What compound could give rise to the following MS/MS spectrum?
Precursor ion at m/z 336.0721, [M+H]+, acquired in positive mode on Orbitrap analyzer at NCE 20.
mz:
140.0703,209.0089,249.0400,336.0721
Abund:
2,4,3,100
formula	C13H13ClF3N3O2
smiles	O=C1OCCN1C1CCN(c2ncc(C(F)(F)F)cc2Cl)C1
